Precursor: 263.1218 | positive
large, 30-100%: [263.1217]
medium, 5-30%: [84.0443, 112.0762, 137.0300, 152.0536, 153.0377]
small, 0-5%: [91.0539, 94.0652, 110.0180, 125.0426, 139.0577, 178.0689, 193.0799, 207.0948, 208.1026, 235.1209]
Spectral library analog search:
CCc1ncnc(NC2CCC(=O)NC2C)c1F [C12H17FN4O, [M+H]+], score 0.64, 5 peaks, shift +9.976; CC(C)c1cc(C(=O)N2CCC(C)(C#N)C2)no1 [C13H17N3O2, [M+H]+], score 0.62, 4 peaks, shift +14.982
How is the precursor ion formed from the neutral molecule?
[M+H-H2O]+
Formula:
C14H20N2O2S
Major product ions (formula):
207.0948 C11H15N2S+, 178.0689 C10H12NS+, 153.0377 C8H9OS+, 152.0536 C8H10NS+, 137.0300 C7H7NS+, 112.0762 C6H10NO+, 110.0180 C6H6S+, 84.0443 C4H6NO+
Output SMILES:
CCc1sc(C(=O)NC2CCNC(=O)CC2)cc1C
Which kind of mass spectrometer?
Bruker timsTOF Pro 2
Which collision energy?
stepped 20/40/60 eV
Collision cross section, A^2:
160.2
